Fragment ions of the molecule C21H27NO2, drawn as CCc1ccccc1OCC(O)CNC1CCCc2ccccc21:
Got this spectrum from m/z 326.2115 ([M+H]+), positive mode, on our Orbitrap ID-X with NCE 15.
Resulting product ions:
131.0853 (100, C10H11+), 161.0960 (2, C11H13O+), 196.1331 (75, C11H18NO2+), 326.2116 (4, C21H28NO2+)
